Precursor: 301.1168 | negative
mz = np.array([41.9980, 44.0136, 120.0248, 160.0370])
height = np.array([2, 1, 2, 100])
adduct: [M-H]-
candidate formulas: C14H17F3N2O2 (-0.5 ppm), C10H23ClN2O6 (-1.3 ppm), C15H21F2O2P (-2.1 ppm); 20 CHNOPSFCl formulas within 5 ppm
formula: C14H17F3N2O2
smiles: O=C(NCCC(O)C1CC1)Nc1cccc(C(F)(F)F)c1
instrument: Orbitrap ID-X
collision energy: NCE 60%
